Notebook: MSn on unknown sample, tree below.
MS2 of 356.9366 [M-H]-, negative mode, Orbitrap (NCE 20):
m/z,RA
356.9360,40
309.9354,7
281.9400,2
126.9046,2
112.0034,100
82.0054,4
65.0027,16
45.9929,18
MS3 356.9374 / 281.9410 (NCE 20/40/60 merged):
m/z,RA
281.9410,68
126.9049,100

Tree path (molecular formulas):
C11H6IN2O4-, minus CHNO3 gives C10H5INO-
1. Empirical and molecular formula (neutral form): C11H7IN2O4
2. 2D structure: [O-][N+](=O)c1ccc(C(=O)Nc2ccc(I)cc2)o1
